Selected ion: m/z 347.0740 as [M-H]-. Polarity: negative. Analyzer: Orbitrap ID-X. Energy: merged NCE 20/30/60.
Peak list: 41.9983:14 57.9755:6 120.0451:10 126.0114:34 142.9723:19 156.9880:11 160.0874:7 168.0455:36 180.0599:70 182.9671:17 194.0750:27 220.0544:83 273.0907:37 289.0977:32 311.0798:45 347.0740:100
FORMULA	C16H17ClN4OS
RDBE	10
SMILES	O=C(CSc1ccc(N2CCCC2)nn1)Nc1ccc(Cl)cc1
NAME	N~1~-(4-CHLOROPHENYL)-2-{[6-(1-PYRROLIDINYL)-3-PYRIDAZINYL]SULFANYL}ACETAMIDE
